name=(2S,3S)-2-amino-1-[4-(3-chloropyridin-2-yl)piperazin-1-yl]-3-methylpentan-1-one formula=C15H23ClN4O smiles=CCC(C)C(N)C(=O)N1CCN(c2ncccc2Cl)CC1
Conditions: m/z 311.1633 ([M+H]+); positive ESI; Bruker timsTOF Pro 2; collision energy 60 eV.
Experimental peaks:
| m/z | rel. int. | ion |
|---|---|---|
| 69.0698 | 6 | C5H9+ |
| 86.0968 | 17 | C5H12N+ |
| 111.9952 | 22 | C5H3ClN+ |
| 119.0607 | 21 | C7H7N2+ |
| 128.0269 | 16 |  |
| 129.0223 | 12 | C5H6ClN2+ |
| 153.0217 | 7 | C7H6ClN2+ |
| 155.0376 | 100 | C7H8ClN2+ |
